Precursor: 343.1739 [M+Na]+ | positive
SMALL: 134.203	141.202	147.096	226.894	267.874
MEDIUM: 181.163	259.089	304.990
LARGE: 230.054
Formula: C16H24N4O3
Smiles: Cn1nc(C(=O)NC2(C)CCC2)c(O)c1C(=O)NC1(C)CCC1
Instrument: Bruker timsTOF Pro 2
Collision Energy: 60 eV
Ccs: 284.8
